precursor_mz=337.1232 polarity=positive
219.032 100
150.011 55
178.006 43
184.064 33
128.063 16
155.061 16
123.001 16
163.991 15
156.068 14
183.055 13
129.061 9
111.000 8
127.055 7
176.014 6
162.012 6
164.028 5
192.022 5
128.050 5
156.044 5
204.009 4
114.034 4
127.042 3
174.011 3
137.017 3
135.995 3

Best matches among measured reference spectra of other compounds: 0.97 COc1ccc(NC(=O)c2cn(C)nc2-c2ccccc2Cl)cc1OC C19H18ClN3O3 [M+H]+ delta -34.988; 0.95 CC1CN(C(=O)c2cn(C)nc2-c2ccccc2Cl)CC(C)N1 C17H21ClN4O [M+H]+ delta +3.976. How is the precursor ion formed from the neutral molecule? [M+H]+. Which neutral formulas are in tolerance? C16H18ClFN4O (+1.8 ppm), C15H18FN4O2P (+2.3 ppm), C9H20N8O2S2 (+2.6 ppm), C15H23Cl2FN2O (-3.6 ppm), C16H21ClN4S (-4.8 ppm); 76 CHNOPSFCl formulas within 10 ppm. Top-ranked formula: C16H18ClFN4O. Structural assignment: Cn1cc(C(=O)NCC2CC(F)CN2)c(-c2ccccc2Cl)n1. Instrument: Bruker timsTOF Pro 2. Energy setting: 60 eV. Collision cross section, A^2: 176.8.
